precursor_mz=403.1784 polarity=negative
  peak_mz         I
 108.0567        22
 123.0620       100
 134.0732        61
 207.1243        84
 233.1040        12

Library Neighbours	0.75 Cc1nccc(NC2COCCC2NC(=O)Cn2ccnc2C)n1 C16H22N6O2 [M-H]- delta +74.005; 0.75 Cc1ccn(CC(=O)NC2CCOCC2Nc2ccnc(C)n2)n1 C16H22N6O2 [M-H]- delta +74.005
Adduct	[M+HCOO]-
Formula	C19H23FN4O2
Precursor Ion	C20H24FN4O4-
Smiles	Cc1ccc(F)c(CC(=O)NC2CCOCC2Nc2ccnc(C)n2)c1
Instrument	Bruker timsTOF Pro 2
Collision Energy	60 eV
Ccs	193.5
